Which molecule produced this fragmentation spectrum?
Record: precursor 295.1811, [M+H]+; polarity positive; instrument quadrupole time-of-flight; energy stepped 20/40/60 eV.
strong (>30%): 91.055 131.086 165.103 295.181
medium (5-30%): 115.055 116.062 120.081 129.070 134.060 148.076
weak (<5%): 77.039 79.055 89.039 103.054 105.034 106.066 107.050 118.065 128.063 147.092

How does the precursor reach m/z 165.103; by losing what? C10H10. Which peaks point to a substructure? 105.034 = benzoyl, 91.055 = benzyl/tropylium. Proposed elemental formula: C19H22N2O. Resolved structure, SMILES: CN(C(=O)c1ccc(CN)cc1)C1CCc2ccccc2C1.
